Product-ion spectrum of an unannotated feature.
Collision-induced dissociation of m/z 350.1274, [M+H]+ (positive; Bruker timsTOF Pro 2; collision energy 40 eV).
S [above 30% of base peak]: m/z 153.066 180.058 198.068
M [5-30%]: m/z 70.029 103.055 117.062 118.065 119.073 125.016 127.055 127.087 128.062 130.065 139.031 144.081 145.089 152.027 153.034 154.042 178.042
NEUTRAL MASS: 349.1193
PRECURSOR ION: C17H21ClN3O3+
FRAGMENTS: 198.068 C10H13ClNO+, 180.058 C10H11ClN+, 154.042 C8H9ClN+, 153.066 C7H9N2O2+, 125.016 C7H6Cl+
DIAGNOSTIC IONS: 125.016 = chlorobenzyl
FORMULA: C17H20ClN3O3
RDBE: 9
GROUPS: urea; benzene ring; morpholine; aryl chloride
SMILES: CC(C)c1cc(NC(=O)N2CCOC(c3cccc(Cl)c3)C2)no1
